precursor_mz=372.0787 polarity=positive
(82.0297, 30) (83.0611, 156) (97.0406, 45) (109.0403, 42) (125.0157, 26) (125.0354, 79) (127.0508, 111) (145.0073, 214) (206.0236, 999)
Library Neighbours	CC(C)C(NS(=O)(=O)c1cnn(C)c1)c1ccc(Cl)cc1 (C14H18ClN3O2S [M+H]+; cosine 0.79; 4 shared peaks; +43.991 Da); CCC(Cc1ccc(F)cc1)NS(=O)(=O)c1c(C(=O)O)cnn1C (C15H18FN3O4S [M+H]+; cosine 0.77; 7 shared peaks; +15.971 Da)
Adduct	[M+H]+
Formula	C15H18ClN3O4S
Fragments	145.0073 C4H5N2O2S+; 127.0508 C5H7N2O2+; 83.0611 C4H7N2+
Diagnostic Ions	125.0157 = chlorobenzyl
Groups	carboxylic acid; sulfonamide; benzene ring; pyrazole; aryl chloride
Smiles	Cn1ncc(C(=O)O)c1S(=O)(=O)NC(C)(C)Cc1ccccc1Cl
Instrument	Bruker timsTOF Pro 2
Collision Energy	40 eV
Ccs	177.1
